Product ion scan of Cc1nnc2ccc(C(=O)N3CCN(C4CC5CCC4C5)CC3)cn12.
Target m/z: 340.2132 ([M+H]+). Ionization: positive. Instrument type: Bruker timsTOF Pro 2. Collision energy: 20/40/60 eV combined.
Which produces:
strong (>30%): 95.086 340.214
medium (5-30%): 67.054 160.051 162.066 246.135
weak (<5%): 93.070 110.072 119.024 134.072 179.154 203.092 229.109
CCS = 193.8
